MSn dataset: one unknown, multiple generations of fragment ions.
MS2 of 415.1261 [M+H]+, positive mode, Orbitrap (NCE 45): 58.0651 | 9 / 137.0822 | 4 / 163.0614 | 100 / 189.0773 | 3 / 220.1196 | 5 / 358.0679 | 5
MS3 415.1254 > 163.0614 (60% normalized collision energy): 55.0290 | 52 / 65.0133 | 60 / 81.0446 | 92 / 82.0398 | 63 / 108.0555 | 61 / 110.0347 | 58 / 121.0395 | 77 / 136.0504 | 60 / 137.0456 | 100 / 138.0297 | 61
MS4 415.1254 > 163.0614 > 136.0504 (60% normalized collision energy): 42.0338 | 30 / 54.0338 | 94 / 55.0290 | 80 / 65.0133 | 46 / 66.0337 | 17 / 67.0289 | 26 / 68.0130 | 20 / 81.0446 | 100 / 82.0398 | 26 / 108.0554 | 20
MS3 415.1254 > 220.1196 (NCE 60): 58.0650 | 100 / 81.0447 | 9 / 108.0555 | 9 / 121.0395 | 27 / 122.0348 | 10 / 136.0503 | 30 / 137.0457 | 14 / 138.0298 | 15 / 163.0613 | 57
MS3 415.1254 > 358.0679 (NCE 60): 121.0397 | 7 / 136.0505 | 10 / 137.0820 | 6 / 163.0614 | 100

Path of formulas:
C17H19ClF3N6O+ -(C10H12ClF3N2)-> C7H7N4O+ -(CHN)-> C6H6N3O+
C17H19ClF3N6O+ -(C7H5ClF3N)-> C10H14N5O+
C17H19ClF3N6O+ -(C3H7N)-> C14H12ClF3N5O+
1. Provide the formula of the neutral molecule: C17H18ClF3N6O
2. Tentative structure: CN1CCN(c2ncc(NC(=O)Nc3ccc(Cl)c(C(F)(F)F)c3)cn2)CC1
